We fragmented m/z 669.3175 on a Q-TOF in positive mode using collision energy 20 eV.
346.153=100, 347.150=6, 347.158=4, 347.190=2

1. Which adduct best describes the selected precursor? [2M+Na]+
2. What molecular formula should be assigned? C19H21N3O2
